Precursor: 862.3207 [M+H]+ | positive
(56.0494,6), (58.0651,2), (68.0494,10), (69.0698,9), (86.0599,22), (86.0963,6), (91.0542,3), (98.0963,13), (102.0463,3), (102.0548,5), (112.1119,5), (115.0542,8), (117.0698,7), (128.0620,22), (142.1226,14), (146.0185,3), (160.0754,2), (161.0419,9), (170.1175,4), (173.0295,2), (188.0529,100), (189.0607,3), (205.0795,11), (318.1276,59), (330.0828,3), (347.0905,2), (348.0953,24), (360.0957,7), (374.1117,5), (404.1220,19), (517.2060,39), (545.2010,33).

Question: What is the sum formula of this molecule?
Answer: C43H46F3N7O7S
Question: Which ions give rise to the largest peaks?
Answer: 517.2060 C26H28F3N4O4+, 404.1220 C20H17F3N3O3+, 348.0953 C17H13F3N3O2+
Question: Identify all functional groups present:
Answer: amide, alcohol, aniline nitrogen, benzene ring, pyrrolidine, thiazole, pyrimidine
Question: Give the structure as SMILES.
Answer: Cc1ncsc1-c1ccc(CNC(=O)C2CC(O)CN2C(=O)C(NC(=O)COCCOc2ccc(-c3cc(Nc4ccc(OC(F)(F)F)cc4)ncn3)cc2)C(C)(C)C)cc1
Question: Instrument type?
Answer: Orbitrap ID-X, MSn scans merged into one pseudo-MS2
Question: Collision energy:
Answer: NCE 20/30/40/60 merged
